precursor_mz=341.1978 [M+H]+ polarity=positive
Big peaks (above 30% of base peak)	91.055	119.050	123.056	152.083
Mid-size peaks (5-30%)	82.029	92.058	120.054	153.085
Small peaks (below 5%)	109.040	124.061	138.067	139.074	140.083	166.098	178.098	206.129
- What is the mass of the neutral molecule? 340.1899
- Assigned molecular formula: C19H24N4O2
- Present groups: amide, methoxy, benzene ring, piperidine, pyrimidine
- Assigned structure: COc1nc(C)cc(N2CCC(NC(=O)c3ccccc3C)CC2)n1
- Instrument: Bruker timsTOF Pro 2
- Collision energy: 60 eV
- Collision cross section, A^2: 188.6
